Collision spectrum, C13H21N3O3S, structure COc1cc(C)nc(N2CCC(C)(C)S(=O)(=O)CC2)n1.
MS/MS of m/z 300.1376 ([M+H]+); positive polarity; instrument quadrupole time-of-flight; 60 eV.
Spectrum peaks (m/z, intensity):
- 124.064;100 "C6H8N2O+"
- 123.056;89 "C6H7N2O+"
- 178.098;81 "C9H12N3O+"
- 152.082;68 "C7H10N3O+"
- 164.082;59 "C8H10N3O+"
- 138.070;26
- 83.037;24
- 96.045;18
Ion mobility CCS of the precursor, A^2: 165.5
